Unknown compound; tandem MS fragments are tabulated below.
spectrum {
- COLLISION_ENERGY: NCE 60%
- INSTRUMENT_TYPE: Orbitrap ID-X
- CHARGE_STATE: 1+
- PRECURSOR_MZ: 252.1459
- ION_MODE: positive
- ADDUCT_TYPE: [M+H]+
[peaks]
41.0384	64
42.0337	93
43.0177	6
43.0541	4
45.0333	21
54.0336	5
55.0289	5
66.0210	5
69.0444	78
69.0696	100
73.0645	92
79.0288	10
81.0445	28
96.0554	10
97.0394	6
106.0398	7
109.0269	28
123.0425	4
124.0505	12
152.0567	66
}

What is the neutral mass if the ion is [M+H]+? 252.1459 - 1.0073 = 251.1386 Da.
Exam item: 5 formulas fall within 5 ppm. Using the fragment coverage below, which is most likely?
C11H17N5O2 +1.6 ppm, 100%
C8H18FN5O3 -3.0 ppm, 73%
C11H25NOS2 +3.5 ppm, 69%
C6H18ClN9 +5.0 ppm, 71%
C9H22N3O3P -5.0 ppm, 73%
C11H17N5O2 is favoured by the fragmentation data (+1.6 ppm; RDBE 6).
Interpretation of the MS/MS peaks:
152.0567 C5H6N5O+, loss of C6H12O
73.0645 C4H9O+, loss of C7H9N5O
69.0696 C5H9+, loss of C6H9N5O2
43.0541 C3H7+, loss of C8H11N5O2
41.0384 C3H5+, loss of C8H13N5O2
Possible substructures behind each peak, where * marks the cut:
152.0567 *n1cnc2c(nnn2C)c1=O
73.0645 *C(C)(C)OC
69.0696 *CCC(*)(C)C
The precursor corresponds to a C11H17N5O2 species with structure O(C)C(C)(C)CCn1cnc2c(nnn2C)c1=O.
Exact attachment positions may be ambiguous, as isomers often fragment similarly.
